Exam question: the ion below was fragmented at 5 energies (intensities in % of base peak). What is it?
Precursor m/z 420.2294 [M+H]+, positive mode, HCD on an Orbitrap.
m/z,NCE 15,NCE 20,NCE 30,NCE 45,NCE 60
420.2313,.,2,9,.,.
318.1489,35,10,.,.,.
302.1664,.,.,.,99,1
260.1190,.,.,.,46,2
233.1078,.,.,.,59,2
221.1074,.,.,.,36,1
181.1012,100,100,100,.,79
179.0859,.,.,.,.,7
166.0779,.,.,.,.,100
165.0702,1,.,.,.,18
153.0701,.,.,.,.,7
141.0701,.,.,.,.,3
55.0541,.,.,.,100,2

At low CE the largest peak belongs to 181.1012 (C14H13+); by high CE, 166.0779 (C13H10+) is largest.
What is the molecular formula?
C25H29N3O3
Structure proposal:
COc1nc(OCc2cccc(-c3ccccc3)c2C)ccc1CNCCNC(C)=O
